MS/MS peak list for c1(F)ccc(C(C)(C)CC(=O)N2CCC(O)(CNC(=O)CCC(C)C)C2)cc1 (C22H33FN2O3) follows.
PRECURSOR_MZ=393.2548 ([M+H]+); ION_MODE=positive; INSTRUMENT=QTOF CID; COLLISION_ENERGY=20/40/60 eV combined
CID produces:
m/z | 67.042 | 70.065 | 81.070 | 82.065 | 109.045 | 116.107 | 117.103 | 137.077 | 197.166 | 215.176 | 295.182 | 393.256
Intensity | 4 | 5 | 2 | 100 | 27 | 8 | 6 | 42 | 22 | 47 | 4 | 57
ion | C4H5N+ | C4H8N+ | C6H9+ | C5H8N+ | C7H6F+ | C6H14NO+ | C5H13N2O+ | C9H10F+ | C11H21N2O+ | C11H23N2O2+ | C16H24FN2O2+ | C22H34FN2O3+
